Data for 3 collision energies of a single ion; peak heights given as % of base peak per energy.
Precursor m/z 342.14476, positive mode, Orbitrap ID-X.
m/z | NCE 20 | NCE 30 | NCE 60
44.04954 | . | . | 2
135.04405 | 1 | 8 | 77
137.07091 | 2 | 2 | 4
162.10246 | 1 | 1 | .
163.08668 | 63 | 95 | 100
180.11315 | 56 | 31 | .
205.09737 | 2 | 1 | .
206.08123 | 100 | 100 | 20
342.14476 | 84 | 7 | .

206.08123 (C11H12NO3+) rules the low-energy spectrum, and 163.08668 (C9H11N2O+) rules the high-energy one.
ADDUCT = [M+H]+
FORMULA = C18H19N3O4
SMILES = O=C(Cc1ccc2c(c1)OCO2)NCCn1nc2c(cc1=O)CCC2
